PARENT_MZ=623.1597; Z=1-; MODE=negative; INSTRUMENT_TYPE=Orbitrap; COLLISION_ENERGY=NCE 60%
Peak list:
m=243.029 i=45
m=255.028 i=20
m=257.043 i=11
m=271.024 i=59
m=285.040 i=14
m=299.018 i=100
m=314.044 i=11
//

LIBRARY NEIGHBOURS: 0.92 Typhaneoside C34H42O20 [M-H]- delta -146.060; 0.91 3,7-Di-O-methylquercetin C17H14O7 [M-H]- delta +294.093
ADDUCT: [M-H]-
NEUTRAL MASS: 624.1690
CANDIDATE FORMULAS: C20H36Cl2F6N6OS2 (-0.6 ppm), C26H35Cl2FN2O10 (+2.7 ppm), C28H32O16 (-3.3 ppm), C25H28Cl2F2N10O3 (-3.4 ppm), C18H39Cl2FN4O12S (+3.8 ppm); 529 CHNOPSFCl formulas within 5 ppm
FORMULA: C28H32O16
FRAGMENTS: 299.018 C15H7O7-; 285.040 C15H9O6-; 271.024 C14H7O6-; 257.043 C14H9O5-; 255.028 C14H7O5-
RDBE: 13
NP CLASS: Shikimates and Phenylpropanoids; Flavonoids
SMILES: O1C(C)C(O)C(O)C(O)C1OC1C(Oc2c(-c3ccc(O)c(OC)c3)oc3cc(O)cc(O)c3c2=O)OC(CO)C(O)C1O
NAME: Isorhamnetin 3-neohesperidoside
REPORTED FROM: Calendula officinalis, Zea mays
